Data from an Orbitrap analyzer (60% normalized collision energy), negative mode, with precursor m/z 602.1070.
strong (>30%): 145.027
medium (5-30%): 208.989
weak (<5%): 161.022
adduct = [M-H]-
formula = C27H23F6NO6S
fragments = 208.989 C7H4F3O2S-; 161.022 C7H4F3O-; 145.027 C7H4F3-
smiles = CC(C)(CC1CN(S(=O)(=O)c2cccc(C(F)(F)F)c2)c2cc(-c3cc(F)cc(OC(F)F)c3)ccc2O1)C(=O)O
name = Cintirorgon
